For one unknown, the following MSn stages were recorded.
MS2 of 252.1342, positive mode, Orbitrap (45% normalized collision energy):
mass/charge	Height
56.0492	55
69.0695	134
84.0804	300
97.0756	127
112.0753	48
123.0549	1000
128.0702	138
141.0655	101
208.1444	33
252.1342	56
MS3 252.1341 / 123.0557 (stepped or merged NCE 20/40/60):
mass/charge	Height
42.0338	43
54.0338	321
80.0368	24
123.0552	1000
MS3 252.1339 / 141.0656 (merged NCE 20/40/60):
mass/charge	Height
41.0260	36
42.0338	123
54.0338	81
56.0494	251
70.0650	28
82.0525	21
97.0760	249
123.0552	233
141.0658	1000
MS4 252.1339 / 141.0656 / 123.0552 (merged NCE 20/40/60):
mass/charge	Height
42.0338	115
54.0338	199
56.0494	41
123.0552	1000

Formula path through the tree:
C12H18N3O3+, minus C6H11NO2 gives C6H7N2O+
- Adduct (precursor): [M+H]+
- Top-ranked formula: C12H17N3O3
- Structure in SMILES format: Cc1cc(C(=O)N2CCCCC2C(=O)O)n(C)n1
